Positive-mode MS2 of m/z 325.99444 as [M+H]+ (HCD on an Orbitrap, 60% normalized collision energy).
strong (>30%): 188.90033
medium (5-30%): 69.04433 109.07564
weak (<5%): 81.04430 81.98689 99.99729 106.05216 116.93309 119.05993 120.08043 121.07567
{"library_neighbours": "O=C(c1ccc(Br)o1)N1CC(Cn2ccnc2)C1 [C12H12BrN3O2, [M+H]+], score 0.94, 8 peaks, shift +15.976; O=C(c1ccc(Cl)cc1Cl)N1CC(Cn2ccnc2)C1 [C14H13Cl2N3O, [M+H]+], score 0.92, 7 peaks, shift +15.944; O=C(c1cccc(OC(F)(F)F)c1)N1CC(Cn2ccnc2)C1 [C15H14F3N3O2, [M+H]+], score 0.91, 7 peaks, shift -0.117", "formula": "C12H12BrN3OS", "groups": "amide; thiophene; imidazole; aryl bromide", "smiles": "O=C(c1cc(Br)cs1)N1CC(Cn2ccnc2)C1"}
